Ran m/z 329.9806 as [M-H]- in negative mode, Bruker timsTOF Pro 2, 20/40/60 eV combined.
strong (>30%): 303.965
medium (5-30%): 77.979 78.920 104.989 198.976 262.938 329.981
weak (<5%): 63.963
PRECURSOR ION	C12H13BrNO3S-
FORMULA	C12H14BrNO3S
GROUPS	methoxy, sulfonamide, benzene ring, aryl bromide, alkyne
SMILES	C#CC(C)NS(=O)(=O)Cc1cc(OC)ccc1Br
